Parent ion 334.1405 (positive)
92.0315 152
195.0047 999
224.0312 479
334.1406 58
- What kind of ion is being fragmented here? [M+H]+
- Neutral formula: C14H21F2N3O2S
- Assign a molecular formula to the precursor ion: C14H22F2N3O2S+
- Product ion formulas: 195.0047 C5H5F2N2O2S+
- Total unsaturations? 5
- Functional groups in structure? sulfonamide; pyrazole
- Suggested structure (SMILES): C1C=C(C(C)(C)C)CCN1S(=O)(=O)c1cnn(CC(F)F)c1
- Instrument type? Bruker timsTOF Pro 2
- CE: 20/40/60 eV combined
- Collision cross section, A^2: 176.1
